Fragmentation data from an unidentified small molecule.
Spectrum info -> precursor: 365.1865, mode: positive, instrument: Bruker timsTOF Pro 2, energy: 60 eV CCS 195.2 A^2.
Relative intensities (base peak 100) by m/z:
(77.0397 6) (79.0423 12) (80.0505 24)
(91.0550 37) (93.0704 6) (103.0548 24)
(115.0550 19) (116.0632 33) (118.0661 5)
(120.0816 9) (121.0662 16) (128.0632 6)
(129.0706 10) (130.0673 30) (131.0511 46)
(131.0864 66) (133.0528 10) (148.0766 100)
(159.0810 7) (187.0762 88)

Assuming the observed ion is [M+H]+, M is 365.1865 - 1.0073 = 364.1792 Da.
Candidate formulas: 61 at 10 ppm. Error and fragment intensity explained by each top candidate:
C15H24N8OS -0.4 ppm, 100%
C22H24N2O3 +1.5 ppm, 100%
C19H25FN2O4 -1.7 ppm, 100%
C17H25ClN6O +3.8 ppm, 100%
C16H25N6O2P +4.3 ppm, 100%
Fragment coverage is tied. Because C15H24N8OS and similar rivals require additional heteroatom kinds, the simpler C22H24N2O3 is chosen (+1.5 ppm; RDBE 12).
Annotated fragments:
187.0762 C12H11O2+, loss of C10H14N2O
148.0766 C9H10NO+, loss of C13H15NO2
131.0864 C10H11+, loss of C12H14N2O3
131.0511 C9H7O+, loss of C13H18N2O2
130.0673 C9H8N+, loss of C13H17NO3
116.0632 C9H8+, loss of C13H17N2O3
103.0548 C8H7+, loss of C14H18N2O3
The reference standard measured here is N,3,4,7-tetramethyl-N-[(2R,3S)-2-(pyridin-3-yl)oxolan-3-yl]-1-benzofuran-2-carboxamide, C22H24N2O3, Cc1ccc(C)c2c(C)c(C(=O)N(C)C3CCOC3c3cccnc3)oc12.
Note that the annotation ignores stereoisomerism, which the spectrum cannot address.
